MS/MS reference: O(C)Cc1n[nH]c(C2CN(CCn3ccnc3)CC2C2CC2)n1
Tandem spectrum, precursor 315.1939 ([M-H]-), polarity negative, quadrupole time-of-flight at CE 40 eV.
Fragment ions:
strong (>30%): 138.0667 [C6H8N3O-] 178.0990 [C9H12N3O-] 221.1407 [C11H17N4O-] 284.1760 [C15H20N6-] 315.1941 [C16H23N6O-]
medium (5-30%): 67.0310 [C3H3N2-] 106.0645 [C7H8N-] 108.0563 [C5H6N3-] 146.0710 [C8H8N3-] 148.0879 [C8H10N3-] 160.0896 [C9H10N3-] 190.1229 191.1303 [C10H15N4-] 192.1145 [C10H14N3O-] 247.1567 [C13H19N4O-]
weak (<5%): 106.0424 [C5H4N3-] 125.0585 161.1089 [C10H13N2-] 189.1131 [C10H13N4-] 219.1271 [C11H15N4O-]
CCS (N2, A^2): 182.4
